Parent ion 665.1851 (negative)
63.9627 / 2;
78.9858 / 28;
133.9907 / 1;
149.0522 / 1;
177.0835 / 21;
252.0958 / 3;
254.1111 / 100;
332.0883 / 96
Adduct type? [2M-H]-
Based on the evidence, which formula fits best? C13H17F2N3O3S
Assign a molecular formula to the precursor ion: C26H33F4N6O6S2-
Fragmentation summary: 254.1111 C12H14F2N3O-; 177.0835 C10H10FN2-; 78.9858 CH3O2S-
How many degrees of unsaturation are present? 6
What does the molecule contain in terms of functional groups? amide, aniline nitrogen, sulfonamide, benzene ring, pyrrolidine, aryl fluoride
Suggested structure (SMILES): CS(=O)(=O)NCC(=O)NC1CCN(c2ccc(F)cc2F)C1
MS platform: Bruker timsTOF Pro 2
CE: 60 eV
Collision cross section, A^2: 241.3
